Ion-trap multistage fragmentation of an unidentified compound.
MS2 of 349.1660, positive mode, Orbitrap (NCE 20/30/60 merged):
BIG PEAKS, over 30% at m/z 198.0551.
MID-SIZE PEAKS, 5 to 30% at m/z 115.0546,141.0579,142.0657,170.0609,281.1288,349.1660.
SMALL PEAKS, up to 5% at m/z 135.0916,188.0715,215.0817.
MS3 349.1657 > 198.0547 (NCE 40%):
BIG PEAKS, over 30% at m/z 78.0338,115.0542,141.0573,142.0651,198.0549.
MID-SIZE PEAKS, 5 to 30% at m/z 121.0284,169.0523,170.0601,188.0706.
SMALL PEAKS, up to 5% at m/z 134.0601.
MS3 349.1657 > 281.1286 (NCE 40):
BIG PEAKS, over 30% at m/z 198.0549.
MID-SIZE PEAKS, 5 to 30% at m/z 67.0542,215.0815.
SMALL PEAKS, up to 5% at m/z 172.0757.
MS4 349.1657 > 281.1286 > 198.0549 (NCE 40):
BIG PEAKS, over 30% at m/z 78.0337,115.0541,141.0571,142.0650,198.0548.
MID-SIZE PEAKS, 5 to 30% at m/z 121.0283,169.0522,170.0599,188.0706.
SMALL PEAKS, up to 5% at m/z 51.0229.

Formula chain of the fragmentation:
C20H21N4O2+ -(C8H13N3)-> C12H8NO2+
C20H21N4O2+ -(C3H4N2)-> C17H17N2O2+ -(C5H9N)-> C12H8NO2+
Ion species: [M+H]+
Best-fit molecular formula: C20H20N4O2
SMILES: O=C(NC1CC(Cn2cccn2)C1)c1ccc(Oc2cccnc2)cc1
